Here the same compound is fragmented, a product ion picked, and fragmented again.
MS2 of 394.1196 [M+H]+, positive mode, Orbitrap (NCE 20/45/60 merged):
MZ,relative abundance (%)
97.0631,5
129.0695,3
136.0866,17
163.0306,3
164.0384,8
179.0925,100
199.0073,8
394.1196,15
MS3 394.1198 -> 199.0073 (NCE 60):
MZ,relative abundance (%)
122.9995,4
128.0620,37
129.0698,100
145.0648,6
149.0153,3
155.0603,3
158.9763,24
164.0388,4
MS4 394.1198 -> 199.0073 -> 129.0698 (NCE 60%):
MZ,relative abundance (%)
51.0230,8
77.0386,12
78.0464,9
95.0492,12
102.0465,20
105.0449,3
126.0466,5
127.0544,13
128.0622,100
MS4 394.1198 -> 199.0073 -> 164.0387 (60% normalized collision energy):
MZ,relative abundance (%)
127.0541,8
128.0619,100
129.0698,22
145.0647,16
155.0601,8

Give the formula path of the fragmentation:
C18H22Cl2N5O+ -(C8H13N5O)-> C10H9Cl2+ -(Cl2)-> C10H9+
C18H22Cl2N5O+ -(C8H13N5O)-> C10H9Cl2+ -(Cl)-> C10H9Cl+
1. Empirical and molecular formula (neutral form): C18H21Cl2N5O
2. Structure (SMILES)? Clc1ccc(C2CCCN2C(=O)NC2CCc3nc(C)nn3C2)cc1Cl
3. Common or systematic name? 2-(3,4-dichlorophenyl)-N-{2-methyl-5H,6H,7H,8H-[1,2,4]triazolo[1,5-a]pyridin-6-yl}pyrrolidine-1-carboxamide
